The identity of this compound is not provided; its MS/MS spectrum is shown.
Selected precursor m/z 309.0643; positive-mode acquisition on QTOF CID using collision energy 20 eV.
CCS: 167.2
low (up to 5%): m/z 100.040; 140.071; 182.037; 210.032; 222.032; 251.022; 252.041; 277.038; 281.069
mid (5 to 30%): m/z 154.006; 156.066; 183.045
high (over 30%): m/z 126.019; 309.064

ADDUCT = [M+H]+
PRECURSOR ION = C14H14ClN2O4+
FRAGMENTS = 281.069 C13H14ClN2O3+; 251.022 C11H8ClN2O3+; 182.037 C9H9ClNO+; 154.006 C7H5ClNO+; 126.019 C5H4NO3+; 100.040 C4H6NO2+
FORMULA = C14H13ClN2O4
GROUPS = amide; methoxy; benzene ring; aryl chloride
SMILES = c1ccc(Cl)c2c1N(C(=O)c1cc(OC)no1)CC(C)O2
